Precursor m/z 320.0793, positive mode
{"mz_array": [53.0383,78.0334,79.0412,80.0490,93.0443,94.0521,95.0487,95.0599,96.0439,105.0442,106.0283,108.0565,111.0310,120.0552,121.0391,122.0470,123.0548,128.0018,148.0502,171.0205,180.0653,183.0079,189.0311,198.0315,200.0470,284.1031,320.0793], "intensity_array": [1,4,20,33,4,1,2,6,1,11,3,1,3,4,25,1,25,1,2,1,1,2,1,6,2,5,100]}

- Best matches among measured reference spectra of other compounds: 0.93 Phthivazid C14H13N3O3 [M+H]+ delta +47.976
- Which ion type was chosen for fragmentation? [M+H]+
- Formula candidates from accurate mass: C14H14N3O4P (-0.5 ppm), C15H14ClN3O3 (-1.1 ppm), C12H17NO7S (-1.7 ppm), C14H6FN9 (-3.1 ppm); 30 CHNOPSFCl formulas within 5 ppm
- Formula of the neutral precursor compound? C15H14ClN3O3
- Looking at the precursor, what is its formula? C15H15ClN3O3+
- Any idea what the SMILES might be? O(C)c1cc(C=NNC(=O)c2ccncc2)c(Cl)cc1OC
- Instrument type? Orbitrap ID-X
- Collision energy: NCE 20/45/60 merged
